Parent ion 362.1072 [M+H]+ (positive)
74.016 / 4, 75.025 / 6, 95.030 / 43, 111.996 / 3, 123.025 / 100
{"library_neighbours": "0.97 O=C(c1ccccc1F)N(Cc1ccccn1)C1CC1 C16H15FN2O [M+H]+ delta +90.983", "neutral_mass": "361.0993", "candidate_formulas": "C18H17ClFN3O2 (+1.6 ppm), C11H19F3N3O5P (-4.2 ppm), C10H14F2N9O2P (+6.4 ppm); 96 CHNOPSFCl formulas within 10 ppm", "formula": "C18H17ClFN3O2", "fragments": "123.025 C7H4FO+, 95.030 C6H4F+", "smiles": "O=C(NC1CCN(C(=O)c2ccccc2F)CC1)c1cc(Cl)ccn1", "instrument": "Bruker timsTOF Pro 2", "collision_energy": "60 eV", "ccs": "177.0"}
